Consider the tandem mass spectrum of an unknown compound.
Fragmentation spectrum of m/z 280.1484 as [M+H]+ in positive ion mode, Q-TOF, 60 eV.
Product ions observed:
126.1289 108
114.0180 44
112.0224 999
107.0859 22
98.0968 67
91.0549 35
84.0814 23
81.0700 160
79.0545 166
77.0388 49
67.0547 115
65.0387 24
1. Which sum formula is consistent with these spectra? C14H21N3OS
2. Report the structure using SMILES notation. CC(NC(=O)N1CCC2(CCC2)CC1)c1nccs1
3. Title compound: N-[1-(1,3-thiazol-2-yl)ethyl]-7-azaspiro[3.5]nonane-7-carboxamide
